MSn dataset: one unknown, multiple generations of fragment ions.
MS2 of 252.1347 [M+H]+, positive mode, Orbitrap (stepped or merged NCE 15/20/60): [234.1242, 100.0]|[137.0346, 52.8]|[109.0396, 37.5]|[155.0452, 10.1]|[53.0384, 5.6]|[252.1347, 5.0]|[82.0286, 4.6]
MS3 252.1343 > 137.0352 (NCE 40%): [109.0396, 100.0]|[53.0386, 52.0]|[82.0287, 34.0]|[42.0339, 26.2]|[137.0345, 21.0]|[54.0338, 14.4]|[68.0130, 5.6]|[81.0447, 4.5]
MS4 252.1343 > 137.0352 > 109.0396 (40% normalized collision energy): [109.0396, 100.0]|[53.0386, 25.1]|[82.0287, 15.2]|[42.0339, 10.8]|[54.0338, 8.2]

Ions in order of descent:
C12H18N3O3+ -(C6H13NO)-> C6H5N2O2+ -(CO)-> C5H5N2O+
formula: C12H17N3O3
smiles: CC1CCN(C(=O)c2c(C(=O)O)cnn2C)CC1
